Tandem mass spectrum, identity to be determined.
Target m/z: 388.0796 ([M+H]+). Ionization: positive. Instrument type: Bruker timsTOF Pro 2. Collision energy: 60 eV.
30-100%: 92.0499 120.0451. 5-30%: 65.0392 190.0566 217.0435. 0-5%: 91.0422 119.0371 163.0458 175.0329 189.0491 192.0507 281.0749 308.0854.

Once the [M+H]+ adduct is accounted for, M = 388.0796 - 1.0073 = 387.0723 Da.
Formula: C18H17N3O3S2, +3.1 ppm, RDBE 12 (one of 170 candidates at 10 ppm).
My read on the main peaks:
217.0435 C11H9N2OS+, loss of C7H9NO2S
190.0566 C10H10N2S+, loss of C8H8NO3S
189.0491 C10H9N2S+, loss of C8H9NO3S
120.0451 C7H6NO+, loss of C11H12N2O2S2
92.0499 C6H6N+, loss of C12H12N2O3S2
Substructures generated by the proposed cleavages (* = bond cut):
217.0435 *C(=O)Nc1ccc2nc(C3CC3)sc2c1
190.0566 *Nc1ccc2nc(C3CC3)sc2c1
189.0491 *Nc1ccc2nc(C3CC3)sc2c1
92.0499 *Nc1cccc(*)c1
In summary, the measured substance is CS(=O)(=O)Nc1cccc(C(=O)Nc2ccc3nc(C4CC4)sc3c2)c1, of composition C18H17N3O3S2.
